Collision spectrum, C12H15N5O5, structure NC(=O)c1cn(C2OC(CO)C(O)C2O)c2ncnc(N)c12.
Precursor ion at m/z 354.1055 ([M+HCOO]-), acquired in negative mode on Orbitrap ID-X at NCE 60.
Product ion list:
Strong [30-100%]	176.057
Medium [5-30%]	159.030 133.051
Weak [0-5%]	44.998
